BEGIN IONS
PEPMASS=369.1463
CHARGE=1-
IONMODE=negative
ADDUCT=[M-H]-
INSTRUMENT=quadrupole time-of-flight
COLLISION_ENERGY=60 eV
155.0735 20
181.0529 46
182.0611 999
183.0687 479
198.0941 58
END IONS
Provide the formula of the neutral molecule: C20H22N2O5
Output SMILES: c1(Nc2cccc(OC)c2)ccccc1C(=O)N1CCOC(CC(=O)O)C1
